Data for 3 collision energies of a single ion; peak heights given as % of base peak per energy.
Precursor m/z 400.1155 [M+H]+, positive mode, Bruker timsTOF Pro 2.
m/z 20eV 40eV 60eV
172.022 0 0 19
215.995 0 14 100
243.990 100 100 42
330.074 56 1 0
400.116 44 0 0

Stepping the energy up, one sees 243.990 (C12H6NOS2+) lose its lead to 215.995 (C11H6NS2+).
formula: C20H21N3O2S2
smiles: CC(C)C(=O)N1CCN(C(=O)c2ccc(-c3nc4ccccc4s3)s2)CC1
name: 1-{4-[5-(1,3-benzothiazol-2-yl)thiophene-2-carbonyl]piperazin-1-yl}-2-methylpropan-1-one
